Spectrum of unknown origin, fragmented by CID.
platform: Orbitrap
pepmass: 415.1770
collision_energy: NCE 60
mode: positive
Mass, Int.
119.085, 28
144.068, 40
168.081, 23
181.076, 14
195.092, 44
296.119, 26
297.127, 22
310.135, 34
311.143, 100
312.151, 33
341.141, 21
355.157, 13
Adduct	[M+H]+
Neutral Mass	414.1692
Fragments	341.141 C21H17N4O+; 312.151 C21H18N3+; 310.135 C21H16N3+; 296.119 C20H14N3+; 195.092 C13H11N2+; 181.076 C12H9N2+; 168.081 C12H10N+; 144.068 C9H8N2+
Formula	C24H22N4O3
Rdbe	16
Smiles	O=C(O)CCc1ccc(-c2ccc(-n3ccnc3)cc2)n1-c1ccc(C(N)=O)cc1C
